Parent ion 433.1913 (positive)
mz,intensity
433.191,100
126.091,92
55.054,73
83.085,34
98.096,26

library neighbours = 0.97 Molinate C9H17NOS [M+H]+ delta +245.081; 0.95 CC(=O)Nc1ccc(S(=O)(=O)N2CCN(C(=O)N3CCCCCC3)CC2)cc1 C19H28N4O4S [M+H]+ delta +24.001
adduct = [M+H]+
candidate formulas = C13H27ClF6N6O (+0.3 ppm), C19H33N2O5PS (-1.7 ppm), C21H28N4O4S (+2.1 ppm), C21H28F4N2OS (-4.2 ppm); 85 CHNOPSFCl formulas within 5 ppm
formula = C21H28N4O4S
precursor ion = C21H29N4O4S+
smiles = CC1CCN(S(=O)(=O)c2ccc(-c3nnc(C(=O)N4CCCCCC4)o3)cc2)CC1
name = 1-(5-{4-[(4-METHYLPIPERIDIN-1-YL)SULFONYL]PHENYL}-1,3,4-OXADIAZOLE-2-CARBONYL)AZEPANE
instrument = Orbitrap ID-X
collision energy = NCE 20/45/60 merged
